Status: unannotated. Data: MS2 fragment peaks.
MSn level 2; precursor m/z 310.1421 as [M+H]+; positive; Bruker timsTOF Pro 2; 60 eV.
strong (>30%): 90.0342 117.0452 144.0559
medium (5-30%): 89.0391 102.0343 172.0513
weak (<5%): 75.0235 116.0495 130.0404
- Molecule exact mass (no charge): 309.1338
- PRECURSOR_FORMULA: C15H16N7O+
- Assign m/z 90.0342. C6H4N+
- Neutral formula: C15H15N7O
- Elucidated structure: O=C(Nc1nnc2n1CCCC2)c1cccc(-c2ncn[nH]2)c1
- Compound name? 3-(1H-1,2,4-triazol-5-yl)-N-{5H,6H,7H,8H-[1,2,4]triazolo[4,3-a]pyridin-3-yl}benzamide
